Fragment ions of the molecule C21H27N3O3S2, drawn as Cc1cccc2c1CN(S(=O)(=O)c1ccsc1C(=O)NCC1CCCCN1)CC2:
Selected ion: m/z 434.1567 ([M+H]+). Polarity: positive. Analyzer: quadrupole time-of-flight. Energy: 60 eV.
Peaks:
81.071 : 312 [C6H9+]; 84.082 : 190 [C5H10N+]; 98.097 : 1000 [C6H12N+]; 110.991 : 228 [C5H3OS+]; 119.087 : 197 [C9H11+]; 131.078 : 361; 144.082 : 354 [C10H10N+]; 146.098 : 608 [C10H12N+]; 174.953 : 613 [C5H3O3S2+]; 208.080 : 165 [C11H14NOS+]; 269.042 : 193; 287.053 : 625
CCS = 196.1
